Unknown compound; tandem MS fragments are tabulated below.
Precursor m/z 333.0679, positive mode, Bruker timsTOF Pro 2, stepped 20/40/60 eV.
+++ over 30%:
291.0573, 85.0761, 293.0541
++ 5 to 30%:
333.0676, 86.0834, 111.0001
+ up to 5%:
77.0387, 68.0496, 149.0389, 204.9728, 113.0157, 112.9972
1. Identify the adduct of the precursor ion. [M+H]+
2. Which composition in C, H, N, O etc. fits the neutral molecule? C13H17ClN2O4S
3. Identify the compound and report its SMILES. COc1ccc(Cl)cc1S(=O)(=O)N1CCN(C(C)=O)CC1
